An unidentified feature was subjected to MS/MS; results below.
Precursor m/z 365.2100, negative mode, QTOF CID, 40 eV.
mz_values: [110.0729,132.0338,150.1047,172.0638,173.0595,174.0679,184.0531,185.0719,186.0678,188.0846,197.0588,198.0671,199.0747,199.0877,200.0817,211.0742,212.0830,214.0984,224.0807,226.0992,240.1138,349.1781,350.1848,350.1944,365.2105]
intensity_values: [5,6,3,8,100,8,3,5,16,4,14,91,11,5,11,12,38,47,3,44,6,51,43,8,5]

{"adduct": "[M-H]-", "formula": "C20H26N6O", "smiles": "COc1ccc2nc(C)nc(NC3CCCN(c4cc(C)nn4C)C3)c2c1"}
